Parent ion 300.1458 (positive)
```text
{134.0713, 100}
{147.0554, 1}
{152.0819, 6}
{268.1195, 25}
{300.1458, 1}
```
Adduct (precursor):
[M+H]+
What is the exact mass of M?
299.1382
Give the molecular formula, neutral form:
C15H17N5O2
Neutral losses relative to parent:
CH4O (methanol) to 268.1195
Which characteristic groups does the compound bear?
methoxy; benzene ring
Q: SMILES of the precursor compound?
c12nc(COC)nn1CC(Nc1nc3ccccc3o1)CC2
MS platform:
Orbitrap ID-X
Which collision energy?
NCE 30
